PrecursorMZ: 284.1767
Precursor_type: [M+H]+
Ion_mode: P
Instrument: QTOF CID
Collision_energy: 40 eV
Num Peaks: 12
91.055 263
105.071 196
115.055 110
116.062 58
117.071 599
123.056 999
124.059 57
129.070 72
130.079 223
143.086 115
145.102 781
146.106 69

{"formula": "C17H21N3O", "smiles": "Cc1nn(C)cc1C(=O)NCC1CCCc2ccccc21"}
